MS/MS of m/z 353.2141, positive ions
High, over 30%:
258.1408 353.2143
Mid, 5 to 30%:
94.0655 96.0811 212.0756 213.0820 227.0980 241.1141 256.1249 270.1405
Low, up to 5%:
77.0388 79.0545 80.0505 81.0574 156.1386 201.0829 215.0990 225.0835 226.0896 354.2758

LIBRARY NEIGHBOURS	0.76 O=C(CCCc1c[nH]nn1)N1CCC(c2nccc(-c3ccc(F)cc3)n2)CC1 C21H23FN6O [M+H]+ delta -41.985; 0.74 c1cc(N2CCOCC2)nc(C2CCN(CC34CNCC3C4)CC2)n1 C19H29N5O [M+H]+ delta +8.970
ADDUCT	[M+H]+
NEUTRAL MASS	352.2063
FORMULA	C21H25FN4
PRECURSOR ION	C21H26FN4+
FRAGMENTS	258.1408 C15H17FN3+, 241.1141 C15H14FN2+, 96.0811 C6H10N+
SMILES	Fc1ccc(-c2ccnc(C3CCN(CC45CNCC4C5)CC3)n2)cc1
INSTRUMENT	Bruker timsTOF Pro 2
COLLISION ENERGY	stepped 20/40/60 eV
CCS	186.8
